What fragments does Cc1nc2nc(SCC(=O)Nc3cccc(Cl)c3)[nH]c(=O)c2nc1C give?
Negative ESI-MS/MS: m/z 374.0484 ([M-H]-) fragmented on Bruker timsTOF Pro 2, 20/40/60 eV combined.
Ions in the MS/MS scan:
115.0294 2 | 151.0065 28 | 207.0344 6 = C8H7N4OS- | 219.0341 3 = C9H7N4OS- | 221.0500 11 = C9H9N4OS- | 247.0297 3 = C10H7N4O2S- | 300.0663 100 | 374.0476 12 = C16H13ClN5O2S-
CCS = 188.8
